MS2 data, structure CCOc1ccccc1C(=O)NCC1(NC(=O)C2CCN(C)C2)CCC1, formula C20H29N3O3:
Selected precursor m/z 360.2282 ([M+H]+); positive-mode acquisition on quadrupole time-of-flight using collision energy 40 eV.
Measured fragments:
**big peaks (above 30% of base peak)** 121.029 / 121.065 / 149.060
**mid-size peaks (5-30%)** 84.081 / 93.070 / 103.054 / 112.076 / 131.050 / 232.135
**small peaks (below 5%)** 69.033 / 82.065 / 111.092
Collision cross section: 193.0
